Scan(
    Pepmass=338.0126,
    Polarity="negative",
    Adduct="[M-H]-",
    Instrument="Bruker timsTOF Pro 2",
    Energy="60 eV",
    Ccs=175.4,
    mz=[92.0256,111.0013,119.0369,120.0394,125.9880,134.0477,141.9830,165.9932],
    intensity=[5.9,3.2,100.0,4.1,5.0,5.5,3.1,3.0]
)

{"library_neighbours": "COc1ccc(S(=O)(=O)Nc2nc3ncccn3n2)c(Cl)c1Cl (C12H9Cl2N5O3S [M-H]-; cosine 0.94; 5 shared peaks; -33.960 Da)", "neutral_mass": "339.0193", "candidate_formulas": "C12H10ClN5O3S (+1.7 ppm), C10H12ClF2N5S2 (+2.4 ppm), C10H15ClN3O4PS (-3.1 ppm), C8H9ClF2N7O2P (-3.9 ppm); 107 CHNOPSFCl formulas within 10 ppm", "formula": "C12H10ClN5O3S", "name": "3-chloro-4-methoxy-N-{[1,2,4]triazolo[1,5-a]pyrimidin-2-yl}benzene-1-sulfonamide", "smiles": "c1(S(=O)(=O)Nc2nc3ncccn3n2)ccc(OC)c(Cl)c1"}
